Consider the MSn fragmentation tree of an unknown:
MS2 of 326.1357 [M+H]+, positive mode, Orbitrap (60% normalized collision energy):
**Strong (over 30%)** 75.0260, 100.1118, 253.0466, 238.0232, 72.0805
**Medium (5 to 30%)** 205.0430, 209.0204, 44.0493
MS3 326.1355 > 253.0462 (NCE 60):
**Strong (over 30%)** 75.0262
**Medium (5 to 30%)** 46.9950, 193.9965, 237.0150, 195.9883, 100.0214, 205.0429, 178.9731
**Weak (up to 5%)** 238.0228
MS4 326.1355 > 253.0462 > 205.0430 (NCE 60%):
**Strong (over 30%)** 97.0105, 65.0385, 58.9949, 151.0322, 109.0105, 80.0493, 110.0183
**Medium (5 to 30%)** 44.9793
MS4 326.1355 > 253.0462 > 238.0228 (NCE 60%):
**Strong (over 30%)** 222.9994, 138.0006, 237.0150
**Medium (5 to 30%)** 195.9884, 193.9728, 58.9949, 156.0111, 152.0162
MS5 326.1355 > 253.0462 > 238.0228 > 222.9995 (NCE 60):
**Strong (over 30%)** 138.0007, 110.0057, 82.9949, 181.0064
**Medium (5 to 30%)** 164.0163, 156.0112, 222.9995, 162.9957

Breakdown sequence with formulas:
C15H24N3OS2+ -(C4H11N)-> C11H13N2OS2+ -(CH4S)-> C10H9N2OS+
C15H24N3OS2+ -(C4H11N)-> C11H13N2OS2+ -(CH3)-> C10H10N2OS2+ -(CH3)-> C9H7N2OS2+
- Which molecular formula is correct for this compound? C15H23N3OS2
- Predicted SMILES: CCN(CC)CCOc1nc(SC)nc2sc(C)c(C)c12
